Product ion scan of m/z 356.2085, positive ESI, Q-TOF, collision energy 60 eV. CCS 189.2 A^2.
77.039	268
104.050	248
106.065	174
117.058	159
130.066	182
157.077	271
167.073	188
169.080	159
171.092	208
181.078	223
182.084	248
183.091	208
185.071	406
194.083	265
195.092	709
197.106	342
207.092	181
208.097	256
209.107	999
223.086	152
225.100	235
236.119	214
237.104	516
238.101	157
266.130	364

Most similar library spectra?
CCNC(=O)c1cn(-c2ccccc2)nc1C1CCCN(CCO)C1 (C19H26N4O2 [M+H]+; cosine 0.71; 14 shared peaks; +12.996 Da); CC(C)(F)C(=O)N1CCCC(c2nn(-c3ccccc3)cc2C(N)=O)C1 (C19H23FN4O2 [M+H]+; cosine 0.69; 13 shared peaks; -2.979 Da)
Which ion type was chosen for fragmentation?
[M+H]+
Candidate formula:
C19H25N5O2
Which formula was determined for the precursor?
C19H26N5O2+
Interpreted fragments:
266.130 C16H16N3O+; 237.104 C15H13N2O+; 209.107 C14H13N2+; 197.106 C13H13N2+; 195.092 C13H11N2+; 185.071 C11H9N2O+; 157.077 C10H9N2+; 77.039 C6H5+
Functional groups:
amide, tertiary amine, benzene ring, piperidine, pyrazole
Translate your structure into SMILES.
CCNC(=O)c1cn(-c2ccccc2)nc1C1CCCN(CC(N)=O)C1
